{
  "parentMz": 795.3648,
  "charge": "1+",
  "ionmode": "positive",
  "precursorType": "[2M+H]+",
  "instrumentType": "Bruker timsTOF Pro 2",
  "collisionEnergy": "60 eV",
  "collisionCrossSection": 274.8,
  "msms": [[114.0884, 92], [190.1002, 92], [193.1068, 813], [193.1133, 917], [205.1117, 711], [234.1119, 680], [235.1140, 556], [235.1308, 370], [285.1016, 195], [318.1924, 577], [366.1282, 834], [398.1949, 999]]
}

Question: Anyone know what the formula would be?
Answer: C17H27N5O4S
Question: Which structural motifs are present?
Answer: amide; lactam; sulfonamide; pyrazole
Question: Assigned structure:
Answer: Cn1nccc1N1CCCC(N(CC(=O)NCC2CCC2)S(C)(=O)=O)C1=O
Question: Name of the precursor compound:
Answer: N-(cyclobutylmethyl)-2-{N-[1-(1-methyl-1H-pyrazol-5-yl)-2-oxopiperidin-3-yl]methanesulfonamido}acetamide
